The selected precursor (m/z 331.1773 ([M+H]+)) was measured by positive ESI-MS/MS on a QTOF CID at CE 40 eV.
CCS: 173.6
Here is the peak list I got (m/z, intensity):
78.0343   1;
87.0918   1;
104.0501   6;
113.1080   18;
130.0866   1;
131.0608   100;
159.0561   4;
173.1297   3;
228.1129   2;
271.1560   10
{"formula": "C17H22N4O3", "smiles": "c1nn2ccccc2c1CC(=O)N1CCN(C(C)CC(=O)O)CC1"}
